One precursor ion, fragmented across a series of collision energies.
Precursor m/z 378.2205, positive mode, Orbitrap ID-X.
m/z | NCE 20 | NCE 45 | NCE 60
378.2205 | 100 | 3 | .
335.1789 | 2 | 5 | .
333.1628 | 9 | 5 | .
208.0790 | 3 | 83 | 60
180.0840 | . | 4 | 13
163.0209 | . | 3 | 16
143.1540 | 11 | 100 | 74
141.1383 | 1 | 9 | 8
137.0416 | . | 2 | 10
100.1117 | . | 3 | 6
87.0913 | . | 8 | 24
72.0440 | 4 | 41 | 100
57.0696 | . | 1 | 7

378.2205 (C20H32N3O2S+) is most intense at low collision energy but is overtaken by 72.0440 (C3H6NO+) at high collision energy.
{"adduct": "[M+H]+", "fragments": "208.0790 C11H14NOS+, 180.0840 C10H14NS+, 163.0209 C9H7OS+, 143.1540 C8H19N2+, 87.0913 C4H11N2+, 72.0440 C3H6NO+", "formula": "C20H31N3O2S", "smiles": "N1(CC(C)C)CCN(C(=O)C2CCc3sc(C(=O)N(C)C)cc3C2)CC1", "name": "N,N-DIMETHYL-5-[4-(2-METHYLPROPYL)PIPERAZINE-1-CARBONYL]-4,5,6,7-TETRAHYDRO-1-BENZOTHIOPHENE-2-CARBOXAMIDE"}
